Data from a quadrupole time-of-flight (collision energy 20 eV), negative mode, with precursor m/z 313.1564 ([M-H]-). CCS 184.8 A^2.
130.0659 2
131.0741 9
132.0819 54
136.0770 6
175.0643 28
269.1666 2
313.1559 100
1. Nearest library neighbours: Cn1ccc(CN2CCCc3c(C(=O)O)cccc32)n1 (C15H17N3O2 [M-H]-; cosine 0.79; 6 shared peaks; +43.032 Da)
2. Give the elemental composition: C18H22N2O3
3. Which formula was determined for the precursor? C18H21N2O3-
4. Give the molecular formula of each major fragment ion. 175.0643 C10H9NO2-; 132.0819 C9H10N-; 131.0741 C9H9N-
5. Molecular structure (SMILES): CCCc1nc(C)c(CN2CCCc3c(C(=O)O)cccc32)o1
